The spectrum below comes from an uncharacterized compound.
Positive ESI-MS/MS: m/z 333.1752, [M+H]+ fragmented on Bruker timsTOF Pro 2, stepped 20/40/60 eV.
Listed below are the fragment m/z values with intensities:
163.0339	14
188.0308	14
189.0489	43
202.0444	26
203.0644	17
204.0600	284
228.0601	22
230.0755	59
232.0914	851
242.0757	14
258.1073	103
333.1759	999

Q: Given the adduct [M+H]+, what is the neutral mass? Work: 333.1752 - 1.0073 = 332.1679 Da.
formula_candidates=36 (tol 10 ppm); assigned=C17H24N4OS; error=+2.5 ppm; rdbe=8
Main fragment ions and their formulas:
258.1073 C14H16N3S+, loss of C3H9NO
232.0914 C12H14N3S+, loss of C5H11NO
230.0755 C12H12N3S+, loss of C5H13NO
204.0600 C10H10N3S+, loss of C7H15NO
189.0489 C10H9N2S+, loss of C7H16N2O
Suggested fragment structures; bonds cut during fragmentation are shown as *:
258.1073 *CCN(CC*)c1ncnc2sc3c(c12)CCCC3
204.0600 *N(*)c1ncnc2sc3c(c12)CCCC3
189.0489 *c1ncnc2sc3c(c12)CCCC3
Identified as c1nc(N2CCN(CC(C)O)CC2)c2c3c(sc2n1)CCCC3 (molecular formula C17H24N4OS).
